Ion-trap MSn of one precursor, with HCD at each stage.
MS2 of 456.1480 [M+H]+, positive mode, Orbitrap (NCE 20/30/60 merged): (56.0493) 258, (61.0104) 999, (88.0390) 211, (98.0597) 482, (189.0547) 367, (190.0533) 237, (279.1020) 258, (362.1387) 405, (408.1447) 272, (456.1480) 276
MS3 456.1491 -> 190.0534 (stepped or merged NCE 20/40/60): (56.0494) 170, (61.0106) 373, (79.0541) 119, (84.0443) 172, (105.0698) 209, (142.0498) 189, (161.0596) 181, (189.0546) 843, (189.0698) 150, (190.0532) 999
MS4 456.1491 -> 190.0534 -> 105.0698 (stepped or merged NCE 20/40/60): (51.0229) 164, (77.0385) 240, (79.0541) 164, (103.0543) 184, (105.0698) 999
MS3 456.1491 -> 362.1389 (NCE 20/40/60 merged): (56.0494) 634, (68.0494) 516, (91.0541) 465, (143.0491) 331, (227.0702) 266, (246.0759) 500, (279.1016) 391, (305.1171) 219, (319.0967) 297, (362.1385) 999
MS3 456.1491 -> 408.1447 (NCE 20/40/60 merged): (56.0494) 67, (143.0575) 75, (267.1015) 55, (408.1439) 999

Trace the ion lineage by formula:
C24H26NO6S+ -(C17H14O3)-> C7H12NO3S+
C24H26NO6S+ -(C2H6O2S)-> C22H20NO4+
C24H26NO6S+ -(CH4S)-> C23H22NO6+
formula	C24H25NO6S
smiles	CSCCC(NC(=O)COc1ccc2c(C)c(Cc3ccccc3)c(=O)oc2c1)C(=O)O
name	EiM07-17099
